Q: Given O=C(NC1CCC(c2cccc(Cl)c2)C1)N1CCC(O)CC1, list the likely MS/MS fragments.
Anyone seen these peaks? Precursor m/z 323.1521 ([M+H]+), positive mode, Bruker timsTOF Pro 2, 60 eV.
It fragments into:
Strong [30-100%]:
84.0811 [C5H10N+]	125.0161 [C7H6Cl+]
Medium [5-30%]:
67.0544 [C5H7+]	82.0658 [C5H8N+]	89.0391 [C7H5+]	90.0465 [C7H6+]	102.0923 [C5H12NO+]
Weak [0-5%]:
99.0004	129.0710 [C10H9+]
